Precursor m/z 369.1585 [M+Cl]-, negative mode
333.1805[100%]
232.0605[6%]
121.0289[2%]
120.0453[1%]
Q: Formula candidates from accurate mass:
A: C18H26N2O4 (-0.5 ppm), C13H27ClN6O2 (+2.1 ppm), C18H29ClF2O (+4.8 ppm); 14 CHNOPSFCl formulas within 5 ppm
Q: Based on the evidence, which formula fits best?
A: C18H26N2O4
Q: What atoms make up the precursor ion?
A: C18H26ClN2O4-
Q: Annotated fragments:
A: 333.1805 C18H25N2O4-, 232.0605 C12H10NO4-
Q: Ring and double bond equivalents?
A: 7
Q: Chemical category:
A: Organic acids and derivatives > Carboxylic acids and derivatives > Amino acids, peptides, and analogues
Q: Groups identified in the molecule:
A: carboxylic acid; amide; benzene ring
Q: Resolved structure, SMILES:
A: O=C(C(CCC(=O)O)NC(=O)c1ccccc1)N(CCC)CCC
Q: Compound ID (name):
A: proglumide
Q: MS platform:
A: Orbitrap ID-X
Q: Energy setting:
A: NCE 20%
